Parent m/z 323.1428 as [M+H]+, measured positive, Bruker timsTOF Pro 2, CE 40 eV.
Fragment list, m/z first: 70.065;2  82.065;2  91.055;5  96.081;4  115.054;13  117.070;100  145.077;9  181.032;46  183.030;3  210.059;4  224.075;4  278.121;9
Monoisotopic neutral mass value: 322.1351. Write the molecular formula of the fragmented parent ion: C16H23N2O3S+. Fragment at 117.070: C9H9+. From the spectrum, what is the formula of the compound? C16H22N2O3S. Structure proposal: c1(S(=O)(=O)N2CC(C(N)=O)CCC2C)ccc2c(c1)CCC2.
